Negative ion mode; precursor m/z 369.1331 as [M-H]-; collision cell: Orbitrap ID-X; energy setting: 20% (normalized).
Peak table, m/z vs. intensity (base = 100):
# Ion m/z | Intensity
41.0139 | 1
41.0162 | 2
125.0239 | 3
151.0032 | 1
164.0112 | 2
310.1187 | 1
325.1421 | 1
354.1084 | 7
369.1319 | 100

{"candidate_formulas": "C20H17F3N4 (-0.4 ppm), C21H22O6 (-3.4 ppm), C17H18N6O4 (+3.8 ppm), C13H23FN2O9 (+4.4 ppm), C17H19ClN8 (-4.7 ppm); 47 CHNOPSFCl formulas within 5 ppm", "formula": "C21H22O6", "fragments": "354.1084 C20H18O6-; 125.0239 C6H5O3-", "rdbe": "11", "class": "Flavonoids / Flavans", "np_class": "Shikimates and Phenylpropanoids > Isoflavonoids", "smiles": "Oc1cc(O)cc2c1C(=O)CC(c1cc(CC=C(C)C)c(O)c(OC)c1)O2", "name": "5'-Prenylhomoeriodictyol"}
